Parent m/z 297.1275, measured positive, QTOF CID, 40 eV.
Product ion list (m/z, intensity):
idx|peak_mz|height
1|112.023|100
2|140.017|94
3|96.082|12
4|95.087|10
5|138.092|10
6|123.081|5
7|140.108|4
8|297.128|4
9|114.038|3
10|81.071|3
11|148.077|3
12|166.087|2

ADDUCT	[M+H]+
PRECURSOR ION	C14H21N2O3S+
FRAGMENTS	140.108 C8H14NO+, 140.017 C6H6NOS+, 138.092 C8H12NO+, 123.081 C8H11O+, 114.038 C5H8NS+, 112.023 C5H6NS+, 96.082 C6H10N+, 95.087 C7H11+
FORMULA	C14H20N2O3S
RDBE	6
SMILES	CCc1ncc(C(=O)N2CCCC(CCC(=O)O)C2)s1
NAME	3-[1-(2-ethyl-1,3-thiazole-5-carbonyl)piperidin-3-yl]propanoic acid
